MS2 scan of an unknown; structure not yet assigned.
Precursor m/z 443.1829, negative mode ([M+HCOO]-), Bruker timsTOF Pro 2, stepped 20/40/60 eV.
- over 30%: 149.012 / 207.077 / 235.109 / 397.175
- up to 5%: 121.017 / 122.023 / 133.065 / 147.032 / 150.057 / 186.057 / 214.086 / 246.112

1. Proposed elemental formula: C22H26N2O5
2. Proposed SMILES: CCN(CC(=O)Nc1ccc2c(c1)OCCO2)C(=O)CCc1ccccc1OC
